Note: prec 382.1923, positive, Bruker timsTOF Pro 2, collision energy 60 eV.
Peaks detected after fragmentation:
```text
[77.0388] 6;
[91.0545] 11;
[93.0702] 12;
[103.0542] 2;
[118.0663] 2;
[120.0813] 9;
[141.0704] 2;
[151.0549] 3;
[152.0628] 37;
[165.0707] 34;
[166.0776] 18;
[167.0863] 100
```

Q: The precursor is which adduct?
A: [M+H]+
Q: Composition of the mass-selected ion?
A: C25H24N3O+
Q: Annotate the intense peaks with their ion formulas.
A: 167.0863 C13H11+; 166.0776 C13H10+; 165.0707 C13H9+; 120.0813 C8H10N+; 93.0702 C7H9+; 91.0545 C7H7+; 77.0388 C6H5+
Q: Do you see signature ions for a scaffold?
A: 91.0545 = benzyl/tropylium, 77.0388 = phenyl
Q: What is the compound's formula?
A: C25H23N3O
Q: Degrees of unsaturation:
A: 16
Q: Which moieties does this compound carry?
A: amide; benzene ring; pyrazole
Q: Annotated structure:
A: O=C(NCc1ccc(Cn2cccn2)cc1)C(c1ccccc1)c1ccccc1
Q: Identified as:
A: 2,2-diphenyl-N-({4-[(1H-pyrazol-1-yl)methyl]phenyl}methyl)acetamide
